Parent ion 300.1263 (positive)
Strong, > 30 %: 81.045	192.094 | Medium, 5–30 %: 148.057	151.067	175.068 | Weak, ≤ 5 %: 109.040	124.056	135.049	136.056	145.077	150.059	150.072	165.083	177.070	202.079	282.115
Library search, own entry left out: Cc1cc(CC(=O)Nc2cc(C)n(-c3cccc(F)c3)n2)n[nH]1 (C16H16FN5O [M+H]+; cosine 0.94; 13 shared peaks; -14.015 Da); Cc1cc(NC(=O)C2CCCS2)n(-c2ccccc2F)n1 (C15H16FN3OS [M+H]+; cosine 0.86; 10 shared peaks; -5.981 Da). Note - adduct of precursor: [M+H]+. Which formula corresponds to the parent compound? C15H14FN5O. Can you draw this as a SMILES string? Cc1cc(NC(=O)Cc2ccn[nH]2)nn1-c1cccc(F)c1. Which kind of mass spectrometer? Bruker timsTOF Pro 2. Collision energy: 40 eV. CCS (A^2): 170.6.
